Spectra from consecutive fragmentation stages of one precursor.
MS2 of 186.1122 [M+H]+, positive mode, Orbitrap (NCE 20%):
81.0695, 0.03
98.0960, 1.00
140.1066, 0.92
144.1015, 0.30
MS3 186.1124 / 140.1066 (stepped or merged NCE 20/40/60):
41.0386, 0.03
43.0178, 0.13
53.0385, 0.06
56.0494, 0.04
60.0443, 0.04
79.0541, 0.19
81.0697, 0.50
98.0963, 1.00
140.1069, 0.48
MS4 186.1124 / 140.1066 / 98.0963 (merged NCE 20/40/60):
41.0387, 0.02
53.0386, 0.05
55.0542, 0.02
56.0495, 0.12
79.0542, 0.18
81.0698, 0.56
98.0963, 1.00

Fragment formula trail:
C9H16NO3+, minus CH2O2 gives C8H14NO+, minus C2H2O gives C6H12N+
{"formula": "C9H15NO3", "name": "2-acetamido-2-cyclopentylacetic acid", "smiles": "N(C(C)=O)C(C(=O)O)C1CCCC1"}
